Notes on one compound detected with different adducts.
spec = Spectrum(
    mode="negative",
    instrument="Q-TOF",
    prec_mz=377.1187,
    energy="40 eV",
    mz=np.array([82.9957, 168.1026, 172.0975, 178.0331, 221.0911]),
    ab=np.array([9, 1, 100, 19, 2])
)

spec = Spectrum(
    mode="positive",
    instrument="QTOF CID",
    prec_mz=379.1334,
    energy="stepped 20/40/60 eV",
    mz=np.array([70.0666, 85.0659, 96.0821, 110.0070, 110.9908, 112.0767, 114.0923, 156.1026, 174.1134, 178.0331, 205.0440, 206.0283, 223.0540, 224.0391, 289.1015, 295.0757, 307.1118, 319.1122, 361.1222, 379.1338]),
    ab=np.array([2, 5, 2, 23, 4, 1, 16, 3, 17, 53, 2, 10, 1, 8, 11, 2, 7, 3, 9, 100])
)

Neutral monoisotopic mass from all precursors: 378.1260 from 377.1187 as [M-H]-, 378.1261 from 379.1334 as [M+H]+.
Deduce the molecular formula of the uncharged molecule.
C18H22N2O5S
Annotate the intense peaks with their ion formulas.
from the [M-H]- precursor, 178.0331 C9H8NOS-, 172.0975 C8H14NO3-, 82.9957 C4H3S-
Give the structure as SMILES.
Cc1oc(-c2cccs2)nc1CC(=O)N(CCC(=O)O)CC1CCCO1
